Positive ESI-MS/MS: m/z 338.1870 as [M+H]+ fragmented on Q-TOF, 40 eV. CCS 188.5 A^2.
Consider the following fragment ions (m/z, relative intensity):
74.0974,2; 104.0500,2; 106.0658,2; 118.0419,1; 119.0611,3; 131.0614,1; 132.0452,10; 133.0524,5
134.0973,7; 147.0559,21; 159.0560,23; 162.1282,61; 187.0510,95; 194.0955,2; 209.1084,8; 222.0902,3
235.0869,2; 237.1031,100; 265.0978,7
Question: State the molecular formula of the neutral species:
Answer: C20H23N3O2
Question: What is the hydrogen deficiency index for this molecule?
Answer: 11
Question: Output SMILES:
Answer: CCN(CC)C(C(=O)Nc1ccc2c(c1)CC(=O)N2)c1ccccc1
